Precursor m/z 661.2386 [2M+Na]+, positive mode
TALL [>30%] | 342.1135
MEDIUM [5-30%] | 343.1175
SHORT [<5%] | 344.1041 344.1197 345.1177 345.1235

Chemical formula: C17H21NO3S
Parent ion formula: C34H42N2NaO6S2+
MS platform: Bruker timsTOF Pro 2
CE: 40 eV
CCS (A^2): 245.6
